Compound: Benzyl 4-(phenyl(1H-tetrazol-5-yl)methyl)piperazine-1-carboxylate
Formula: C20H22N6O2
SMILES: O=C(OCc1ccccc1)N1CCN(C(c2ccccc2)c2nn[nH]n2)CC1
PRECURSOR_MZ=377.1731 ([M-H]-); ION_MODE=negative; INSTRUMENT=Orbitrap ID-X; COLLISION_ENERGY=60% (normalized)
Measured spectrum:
mz = [42.0092, 44.9976, 101.0390, 105.0339, 107.0495, 116.0499, 121.0287, 133.0287]
intensity = [37, 6, 100, 4, 8, 11, 3, 9]
ann = ["", "CHO2-", "", "", "", "", "", ""]
